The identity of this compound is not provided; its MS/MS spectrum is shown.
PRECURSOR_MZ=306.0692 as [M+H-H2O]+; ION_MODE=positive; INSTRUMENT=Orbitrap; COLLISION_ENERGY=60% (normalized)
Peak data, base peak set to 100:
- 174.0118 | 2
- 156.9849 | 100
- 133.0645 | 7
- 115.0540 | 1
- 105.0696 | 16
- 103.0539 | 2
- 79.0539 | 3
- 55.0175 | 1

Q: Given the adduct [M+H-H2O]+, what is the neutral mass? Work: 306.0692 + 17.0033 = 323.0725 Da.
Elemental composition C16H15ClFNO3 (+0.1 ppm, RDBE 9), picked from 36 formulas within 5 ppm.
With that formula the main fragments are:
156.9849 C7H3ClFO+, loss of C9H11NO
133.0645 C9H9O+, loss of C7H5ClFNO
105.0696 C8H9+, loss of C8H5ClFNO2
79.0539 C6H7+, loss of C10H7ClFNO2
Structural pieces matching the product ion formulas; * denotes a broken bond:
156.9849 *C(=O)c1c(F)cccc1Cl
133.0645 *CC1(*)CCCc2occc21
It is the C16H15ClFNO3 compound drawn as O=C(NCC1(O)CCCc2occc21)c1c(F)cccc1Cl.
Be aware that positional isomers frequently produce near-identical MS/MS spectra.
